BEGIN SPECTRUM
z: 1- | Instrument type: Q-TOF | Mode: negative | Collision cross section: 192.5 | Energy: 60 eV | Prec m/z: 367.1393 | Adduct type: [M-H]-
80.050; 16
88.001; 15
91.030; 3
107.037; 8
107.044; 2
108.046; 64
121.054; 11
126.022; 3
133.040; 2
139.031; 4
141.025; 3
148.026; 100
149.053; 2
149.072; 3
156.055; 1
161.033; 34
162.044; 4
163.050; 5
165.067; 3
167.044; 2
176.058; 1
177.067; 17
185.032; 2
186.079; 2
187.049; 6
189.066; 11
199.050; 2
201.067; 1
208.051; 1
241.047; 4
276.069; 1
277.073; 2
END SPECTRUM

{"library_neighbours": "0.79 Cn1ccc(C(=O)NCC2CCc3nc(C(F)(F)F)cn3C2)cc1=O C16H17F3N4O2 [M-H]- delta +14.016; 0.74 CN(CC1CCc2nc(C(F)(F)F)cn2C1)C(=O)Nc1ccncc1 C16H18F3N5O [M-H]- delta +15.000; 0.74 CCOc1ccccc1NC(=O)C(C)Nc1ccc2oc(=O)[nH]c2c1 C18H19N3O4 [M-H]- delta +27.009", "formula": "C17H19F3N4O2", "fragments": "177.067 C9H9N2O2-; 161.033 C6H4F3N2-; 148.026 C5H3F3N2-; 108.046 C6H6NO-; 80.050 C5H6N-", "smiles": "Cc1cc(C(=O)N(C)CC2CCc3nc(C(F)(F)F)cn3C2)cc(O)n1"}
